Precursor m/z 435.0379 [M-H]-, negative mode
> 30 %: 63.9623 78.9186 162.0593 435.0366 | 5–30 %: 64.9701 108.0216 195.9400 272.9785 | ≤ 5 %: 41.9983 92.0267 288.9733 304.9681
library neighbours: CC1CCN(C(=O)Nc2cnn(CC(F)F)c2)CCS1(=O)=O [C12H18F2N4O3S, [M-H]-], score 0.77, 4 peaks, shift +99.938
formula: C19H21BrN2O3S
smiles: O=C(Nc1cccc(Br)c1)c1cccc(S(=O)(=O)N2CCCCCC2)c1
name: AK-7
instrument: Orbitrap ID-X, MSn scans merged into one pseudo-MS2
collision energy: merged NCE 20/40/45/60
